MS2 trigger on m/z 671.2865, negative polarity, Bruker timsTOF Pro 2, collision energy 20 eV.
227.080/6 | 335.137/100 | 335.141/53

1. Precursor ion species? [2M-H]-
2. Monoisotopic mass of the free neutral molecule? 336.1474
3. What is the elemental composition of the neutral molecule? C20H20N2O3
